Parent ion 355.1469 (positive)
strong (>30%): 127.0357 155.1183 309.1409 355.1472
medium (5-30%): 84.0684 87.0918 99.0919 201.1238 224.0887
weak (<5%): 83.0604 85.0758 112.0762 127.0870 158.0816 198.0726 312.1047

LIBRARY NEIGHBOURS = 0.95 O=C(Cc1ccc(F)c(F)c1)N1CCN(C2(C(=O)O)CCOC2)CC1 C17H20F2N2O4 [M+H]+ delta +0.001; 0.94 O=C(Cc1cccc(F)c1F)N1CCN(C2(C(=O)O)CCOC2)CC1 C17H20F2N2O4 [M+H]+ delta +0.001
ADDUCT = [M+H]+
CANDIDATE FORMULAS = C17H20F2N2O4 (+1.4 ppm), C12H24ClFN6OS (-2.4 ppm), C23H18N2O2 (+7.9 ppm); 77 CHNOPSFCl formulas within 10 ppm
FORMULA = C17H20F2N2O4
FRAGMENTS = 309.1409 C16H19F2N2O2+; 224.0887 C12H12F2NO+; 201.1238 C9H17N2O3+; 155.1183 C8H15N2O+; 127.0357 C7H5F2+
SMILES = O=C(Cc1cc(F)ccc1F)N1CCN(C2(C(=O)O)CCOC2)CC1
INSTRUMENT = Bruker timsTOF Pro 2
COLLISION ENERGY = stepped 20/40/60 eV
CCS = 175.3
